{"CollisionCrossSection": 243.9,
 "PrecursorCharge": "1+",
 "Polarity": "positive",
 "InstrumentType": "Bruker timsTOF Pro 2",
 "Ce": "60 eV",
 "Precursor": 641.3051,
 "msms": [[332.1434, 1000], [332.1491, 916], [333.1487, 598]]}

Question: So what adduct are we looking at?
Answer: [2M+Na]+
Question: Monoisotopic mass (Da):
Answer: 309.1576
Question: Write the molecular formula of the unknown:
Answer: C16H23NO5
